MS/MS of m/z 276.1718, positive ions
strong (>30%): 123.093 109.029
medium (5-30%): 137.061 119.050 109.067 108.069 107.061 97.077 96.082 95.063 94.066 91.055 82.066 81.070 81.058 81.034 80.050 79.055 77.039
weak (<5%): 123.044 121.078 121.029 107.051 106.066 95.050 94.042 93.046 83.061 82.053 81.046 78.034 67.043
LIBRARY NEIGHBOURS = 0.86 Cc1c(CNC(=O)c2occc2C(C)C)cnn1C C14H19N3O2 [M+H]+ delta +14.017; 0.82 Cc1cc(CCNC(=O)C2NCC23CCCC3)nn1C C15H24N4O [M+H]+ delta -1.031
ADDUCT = [M+H]+
FORMULA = C15H21N3O2
PRECURSOR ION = C15H22N3O2+
RDBE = 7
GROUPS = amide, furan, pyrazole
SMILES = Cc1nn(C)cc1C(C)NC(=O)c1occc1C(C)C
NAME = N-[1-(1,3-dimethyl-1H-pyrazol-4-yl)ethyl]-3-(propan-2-yl)furan-2-carboxamide
INSTRUMENT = Bruker timsTOF Pro 2
COLLISION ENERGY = 60 eV
